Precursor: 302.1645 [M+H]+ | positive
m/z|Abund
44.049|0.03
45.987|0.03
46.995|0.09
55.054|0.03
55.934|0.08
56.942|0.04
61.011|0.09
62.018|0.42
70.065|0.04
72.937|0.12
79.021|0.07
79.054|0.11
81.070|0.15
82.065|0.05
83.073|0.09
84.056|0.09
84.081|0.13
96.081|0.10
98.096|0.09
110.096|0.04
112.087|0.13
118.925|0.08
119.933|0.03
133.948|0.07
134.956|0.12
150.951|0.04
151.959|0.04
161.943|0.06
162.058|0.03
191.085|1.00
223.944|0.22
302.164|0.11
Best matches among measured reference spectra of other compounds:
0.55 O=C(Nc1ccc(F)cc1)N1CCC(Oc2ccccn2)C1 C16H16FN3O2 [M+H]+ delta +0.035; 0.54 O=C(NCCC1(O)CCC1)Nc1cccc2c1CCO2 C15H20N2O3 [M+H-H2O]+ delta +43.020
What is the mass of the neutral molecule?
301.1572
Which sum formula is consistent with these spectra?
C12H23N5O2S
Elemental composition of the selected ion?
C12H24N5O2S+
What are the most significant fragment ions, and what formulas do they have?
191.085 C7H15N2O2S+, 112.087 C5H10N3+, 84.081 C5H10N+, 81.070 C6H9+, 62.018 C2H6S+
Which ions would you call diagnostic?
84.081 = tetrahydropyridinium (piperidine type)
Molecular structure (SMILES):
CCn1c(C)nnc1CN1CCCCC1CS(N)(=O)=O
Instrument:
Orbitrap ID-X, MSn scans merged into one pseudo-MS2
Which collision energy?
NCE 15/20/30/40/60 merged
